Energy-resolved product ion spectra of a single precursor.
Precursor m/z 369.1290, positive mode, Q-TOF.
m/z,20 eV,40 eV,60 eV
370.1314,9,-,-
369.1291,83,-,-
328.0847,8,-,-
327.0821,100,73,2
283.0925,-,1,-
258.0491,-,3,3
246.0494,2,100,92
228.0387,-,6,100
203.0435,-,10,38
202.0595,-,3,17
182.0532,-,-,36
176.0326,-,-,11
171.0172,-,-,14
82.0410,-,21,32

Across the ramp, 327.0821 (C12H10F3N6O2+) is the base peak at the low end and 228.0387 (C9H5F3N3O+) at the high end.
Ion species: [M+H]+. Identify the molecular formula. C15H15F3N6O2. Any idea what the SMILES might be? CC(C)n1ncnc1Cn1c(=O)c2ccc(C(F)(F)F)nc2n(C)c1=O.
